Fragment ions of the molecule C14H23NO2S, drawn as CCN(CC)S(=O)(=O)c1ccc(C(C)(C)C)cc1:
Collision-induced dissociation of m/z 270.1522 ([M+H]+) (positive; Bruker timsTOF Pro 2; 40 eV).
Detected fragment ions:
72.081,16.0; 91.054,77.4; 93.070,10.4; 105.070,100.0; 117.070,12.2; 118.077,14.6; 131.086,15.3; 133.102,61.4
